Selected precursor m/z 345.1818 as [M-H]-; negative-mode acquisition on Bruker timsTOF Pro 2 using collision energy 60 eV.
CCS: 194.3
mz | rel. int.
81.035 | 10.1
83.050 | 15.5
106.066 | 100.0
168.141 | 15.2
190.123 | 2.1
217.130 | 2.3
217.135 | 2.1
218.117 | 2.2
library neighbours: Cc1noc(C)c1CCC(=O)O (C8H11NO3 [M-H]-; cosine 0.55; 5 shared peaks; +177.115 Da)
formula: C19H26N2O4
fragments: 106.066 C7H8N-, 83.050 C5H7O-, 81.035 C5H5O-
smiles: CCC(C)C(=O)N1CCCC(C(=O)Nc2cc(C(=O)O)ccc2C)C1
